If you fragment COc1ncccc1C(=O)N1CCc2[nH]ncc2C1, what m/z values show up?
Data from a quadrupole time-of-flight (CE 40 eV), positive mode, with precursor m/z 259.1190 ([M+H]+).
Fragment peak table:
<peak mz="78.0349" i="23"/>
<peak mz="80.0508" i="14"/>
<peak mz="106.0293" i="8"/>
<peak mz="107.0612" i="2"/>
<peak mz="108.0453" i="7"/>
<peak mz="136.0400" i="100"/>
<peak mz="138.0553" i="3"/>
Ion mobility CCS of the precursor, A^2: 158.2
